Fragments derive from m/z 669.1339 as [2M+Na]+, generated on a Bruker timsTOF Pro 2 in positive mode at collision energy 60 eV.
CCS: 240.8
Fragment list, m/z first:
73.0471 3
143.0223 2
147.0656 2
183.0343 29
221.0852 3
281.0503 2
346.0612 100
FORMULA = C14H11F2N3O4
SMILES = O=C(Cc1ccccc1[N+](=O)[O-])Nc1ncccc1OC(F)F
